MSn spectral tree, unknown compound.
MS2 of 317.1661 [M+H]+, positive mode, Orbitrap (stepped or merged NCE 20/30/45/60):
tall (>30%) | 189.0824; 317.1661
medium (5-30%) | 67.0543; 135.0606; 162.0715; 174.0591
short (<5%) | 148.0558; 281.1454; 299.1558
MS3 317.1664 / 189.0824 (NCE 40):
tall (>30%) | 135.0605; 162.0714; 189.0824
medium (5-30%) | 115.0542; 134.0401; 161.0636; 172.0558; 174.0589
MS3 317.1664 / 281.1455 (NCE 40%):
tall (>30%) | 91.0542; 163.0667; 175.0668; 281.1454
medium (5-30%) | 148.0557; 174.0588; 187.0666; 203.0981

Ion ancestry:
C18H22FN2O2+, minus C7H12O2 gives C11H10FN2+
C18H22FN2O2+, minus H4O2 gives C18H18FN2+
{"formula": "C18H21FN2O2", "class": "Isoindoles and derivatives / Isoindoles", "smiles": "OC1CCC(C(O)CC2c3c(F)cccc3-c3cncn32)CC1"}
